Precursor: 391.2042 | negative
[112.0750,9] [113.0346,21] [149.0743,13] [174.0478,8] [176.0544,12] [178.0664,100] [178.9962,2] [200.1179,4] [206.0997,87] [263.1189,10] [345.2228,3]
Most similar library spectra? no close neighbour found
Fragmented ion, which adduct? [M-H]-
Formula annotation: C21H29FN2O4
Determine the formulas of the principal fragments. 263.1189 C17H15N2O-; 206.0997 C12H13FNO-; 200.1179 C9H16N2O3-; 112.0750 C6H10NO-
Q: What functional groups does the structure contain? amide, alcohol, benzene ring, pyrrolidine, aryl fluoride
Suggested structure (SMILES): c1cc(F)ccc1C1(C(=O)N2CCC(O)(CNC(=O)C(O)C(C)C)C2)CCC1
MS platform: Bruker timsTOF Pro 2
Energy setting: 60 eV
Collision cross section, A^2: 199.2
